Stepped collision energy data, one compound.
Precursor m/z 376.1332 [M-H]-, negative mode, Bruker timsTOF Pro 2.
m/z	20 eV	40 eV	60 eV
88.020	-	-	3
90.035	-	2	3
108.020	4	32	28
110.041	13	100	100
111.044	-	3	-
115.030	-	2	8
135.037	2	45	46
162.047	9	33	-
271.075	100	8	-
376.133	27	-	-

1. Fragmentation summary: 271.075 C12H8FN6O-; 162.047 C8H5FN3-; 108.020 C4H2N3O-
2. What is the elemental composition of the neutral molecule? C19H16FN7O
3. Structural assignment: O=C(Nc1ccn(CCc2ccncc2)n1)c1cnn(-c2ccc(F)cc2)n1
4. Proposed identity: 2-(4-fluorophenyl)-N-{1-[2-(pyridin-4-yl)ethyl]-1H-pyrazol-3-yl}-2H-1,2,3-triazole-4-carboxamide
